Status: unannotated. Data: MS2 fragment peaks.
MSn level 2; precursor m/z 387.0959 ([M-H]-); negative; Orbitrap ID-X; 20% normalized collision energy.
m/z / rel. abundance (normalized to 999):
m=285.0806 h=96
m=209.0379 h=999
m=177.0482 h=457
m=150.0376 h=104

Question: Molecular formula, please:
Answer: C18H20N4O2S2
Question: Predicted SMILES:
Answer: CCC(Sc1nc(=O)cc(C)[nH]1)C(=O)Nc1sc2c(c1C#N)CCCC2
